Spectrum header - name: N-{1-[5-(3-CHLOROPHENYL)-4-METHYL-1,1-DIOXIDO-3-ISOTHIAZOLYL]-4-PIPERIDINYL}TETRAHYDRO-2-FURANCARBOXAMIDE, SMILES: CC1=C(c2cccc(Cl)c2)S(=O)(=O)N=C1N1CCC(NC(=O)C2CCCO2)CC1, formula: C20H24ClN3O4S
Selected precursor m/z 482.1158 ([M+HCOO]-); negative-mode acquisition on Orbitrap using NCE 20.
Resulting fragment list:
strong (>30%): 436.110 [C20H23ClN3O4S-] 44.998
medium (5-30%): 114.055 [C5H8NO2-] 372.147 [C20H23ClN3O2-]
weak (<5%): 257.084 [C15H14ClN2-] 176.026
